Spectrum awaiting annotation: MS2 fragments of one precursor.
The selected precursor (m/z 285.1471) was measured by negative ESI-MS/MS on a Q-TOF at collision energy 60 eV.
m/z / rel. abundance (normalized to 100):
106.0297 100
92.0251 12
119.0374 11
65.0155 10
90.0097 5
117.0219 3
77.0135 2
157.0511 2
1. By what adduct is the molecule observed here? [M-H]-
2. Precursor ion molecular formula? C14H17N6O-
3. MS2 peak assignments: 119.0374 C5H3N4-, 106.0297 C6H4NO-, 92.0251 C4H2N3-, 90.0097 C4N3-, 65.0155 C3HN2-
4. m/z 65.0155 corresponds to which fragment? C3HN2-
5. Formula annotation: C14H18N6O
6. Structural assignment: CCn1cc(C2OCCC2CNc2[nH]ncc2C#N)cn1
